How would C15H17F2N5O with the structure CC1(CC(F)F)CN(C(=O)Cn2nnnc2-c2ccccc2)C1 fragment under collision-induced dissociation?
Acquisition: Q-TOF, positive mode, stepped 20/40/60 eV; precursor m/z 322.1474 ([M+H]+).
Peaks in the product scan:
strong (>30%): 148.0942 176.0889 279.1308 322.1477
medium (5-30%): 77.0400 79.0553 99.0615 104.0503 162.0733 219.1061
weak (<5%): 119.0676 120.0636 163.1048
CCS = 173.2
